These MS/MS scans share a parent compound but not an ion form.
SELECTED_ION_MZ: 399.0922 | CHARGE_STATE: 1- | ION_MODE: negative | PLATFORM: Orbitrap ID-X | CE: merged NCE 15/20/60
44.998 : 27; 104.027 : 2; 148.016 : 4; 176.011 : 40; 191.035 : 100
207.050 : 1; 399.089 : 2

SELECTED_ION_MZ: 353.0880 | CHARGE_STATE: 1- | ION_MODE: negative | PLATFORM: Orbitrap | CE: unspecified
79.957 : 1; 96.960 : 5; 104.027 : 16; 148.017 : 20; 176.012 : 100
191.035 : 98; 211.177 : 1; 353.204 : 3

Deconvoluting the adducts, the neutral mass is 354.0940 from 399.0922 as [M+HCOO]-, 354.0953 from 353.0880 as [M-H]-.
Formula: C16H18O9
Fragments: from the [M-H]- precursor, 191.035 C10H7O4-; 176.012 C9H4O4-; 148.017 C8H4O3-
Class: Phenylpropanoids and polyketides > Coumarins and derivatives > Coumarin glycosides
Name: Scopolin
Smiles: COc1cc2ccc(=O)oc2cc1OC1OC(CO)C(O)C(O)C1O
Reported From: Murraya paniculata, Artemisia iwayomogi, Artemisia gmelinii, Salsola laricifolia and others
